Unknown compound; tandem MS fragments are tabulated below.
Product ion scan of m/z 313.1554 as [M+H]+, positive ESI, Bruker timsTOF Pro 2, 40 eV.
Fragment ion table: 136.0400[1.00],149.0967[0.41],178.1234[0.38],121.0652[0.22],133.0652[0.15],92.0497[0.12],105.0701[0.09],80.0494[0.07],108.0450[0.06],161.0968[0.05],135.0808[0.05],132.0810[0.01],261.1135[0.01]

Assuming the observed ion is [M+H]+, M is 313.1554 - 1.0073 = 312.1481 Da.
We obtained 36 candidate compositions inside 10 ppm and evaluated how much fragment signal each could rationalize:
C15H21FN2O4 -1.3 ppm, 99%
C18H20N2O3 +2.3 ppm, 99%
C13H21ClN6O +5.1 ppm, 99%
C12H21N6O2P +5.6 ppm, 99%
C11H17FN8O2 +7.3 ppm, 99%
Parsimony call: C18H20N2O3 (+2.3 ppm, RDBE 10) beats C15H21FN2O4, which covers the fragments equally but needs more heteroatom kinds.
Here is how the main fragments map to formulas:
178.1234 C11H16NO+, loss of C7H5NO2
149.0967 C10H13O+, loss of C8H8N2O2
136.0400 C7H6NO2+, loss of C11H15NO
133.0652 C9H9O+, loss of C9H12N2O2
121.0652 C8H9O+, loss of C10H12N2O2
108.0450 C6H6NO+, loss of C12H15NO2
105.0701 C8H9+, loss of C10H12N2O3
92.0497 C6H6N+, loss of C12H15NO3
80.0494 C5H6N+, loss of C13H15NO3
Fragmentation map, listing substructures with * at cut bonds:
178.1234 *N1CCc2ccc(OCC)cc2C1
136.0400 *C(=O)c1c[nH]c(C)cc1=O
121.0652 *c1ccc(OCC)cc1*
108.0450 *c1c[nH]c(C)cc1=O
ID: CCOc1ccc2c(c1)CN(C(=O)c1c[nH]c(C)cc1=O)CC2  FORMULA: C18H20N2O3
